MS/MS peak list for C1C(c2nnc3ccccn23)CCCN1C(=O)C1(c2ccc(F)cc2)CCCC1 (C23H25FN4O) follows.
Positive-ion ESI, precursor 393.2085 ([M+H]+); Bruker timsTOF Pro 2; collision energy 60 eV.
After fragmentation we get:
{83.030, 3}  {93.045, 3}  {94.053, 3}  {109.046, 100}(C7H6F+)  {132.057, 3}  {133.065, 5}(C9H9O+)  {134.072, 3}  {146.072, 9}  {163.093, 9}(C11H12F+)  {174.103, 57}  {186.104, 2}  {203.131, 8}
Ion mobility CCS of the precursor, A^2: 191.7
